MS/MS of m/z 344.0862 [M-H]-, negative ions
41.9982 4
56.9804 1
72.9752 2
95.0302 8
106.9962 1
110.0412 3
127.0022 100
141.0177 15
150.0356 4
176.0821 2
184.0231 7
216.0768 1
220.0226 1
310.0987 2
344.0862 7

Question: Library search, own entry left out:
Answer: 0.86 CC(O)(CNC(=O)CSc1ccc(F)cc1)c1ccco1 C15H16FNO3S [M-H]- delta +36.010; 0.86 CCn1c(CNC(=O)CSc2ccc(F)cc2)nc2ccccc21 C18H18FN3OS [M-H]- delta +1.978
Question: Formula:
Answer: C17H16FN3O2S
Question: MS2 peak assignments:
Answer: 141.0177 C7H6FS-; 127.0022 C6H4FS-; 95.0302 C6H4F-; 41.9982 CNO-
Question: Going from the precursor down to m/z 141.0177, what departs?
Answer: C10H9N3O2
Question: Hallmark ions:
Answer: 41.9982 = cyanate
Question: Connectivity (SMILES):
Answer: Cn1nccc1-c1ccc(CNC(=O)CSc2ccc(F)cc2)o1
Question: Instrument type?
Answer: Orbitrap ID-X, MSn scans merged into one pseudo-MS2
Question: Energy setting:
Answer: stepped or merged NCE 20/30/40/60
